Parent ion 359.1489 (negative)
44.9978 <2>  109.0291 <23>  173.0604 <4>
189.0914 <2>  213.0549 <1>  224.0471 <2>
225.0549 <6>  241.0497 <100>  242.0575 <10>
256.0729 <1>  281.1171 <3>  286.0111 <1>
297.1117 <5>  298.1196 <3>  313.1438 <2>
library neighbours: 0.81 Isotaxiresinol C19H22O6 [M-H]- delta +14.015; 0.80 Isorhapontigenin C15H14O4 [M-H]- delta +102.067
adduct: [M+HCOO]-
neutral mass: 314.1518
candidate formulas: C19H22O4 (-3.5 ppm), C12H27O7P (+4.0 ppm), C11H24ClFN4O3 (-4.5 ppm); 17 CHNOPSFCl formulas within 5 ppm
formula: C19H22O4
precursor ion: C20H23O6-
fragments: 242.0575 C14H10O4-, 241.0497 C14H9O4-, 109.0291 C6H5O2-
np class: Shikimates and Phenylpropanoids; Lignans
smiles: c1c2c(cc(O)c1OC)C(c1ccc(O)c(O)c1)C(C)C(C)C2
name: (+)-(7'S,8S,8'S)-3',4,4'-trihydroxy-5-methoxy-2,7'-cyclolignan
instrument: Orbitrap ID-X
collision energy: NCE 60
